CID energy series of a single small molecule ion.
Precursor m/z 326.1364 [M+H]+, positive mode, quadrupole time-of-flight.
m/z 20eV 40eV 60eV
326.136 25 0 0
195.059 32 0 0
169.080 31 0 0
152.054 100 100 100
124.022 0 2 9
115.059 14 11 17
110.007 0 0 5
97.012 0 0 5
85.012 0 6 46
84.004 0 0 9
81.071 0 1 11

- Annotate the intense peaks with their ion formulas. 195.059 C9H11N2OS+; 169.080 C8H13N2S+; 152.054 C8H10NS+; 115.059 C6H11S+; 85.012 C4H5S+; 81.071 C6H9+
- Provide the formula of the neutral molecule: C15H23N3OS2
- Structure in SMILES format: CC(NC(=O)NCC1(C)CCCS1)c1csc(C2CC2)n1
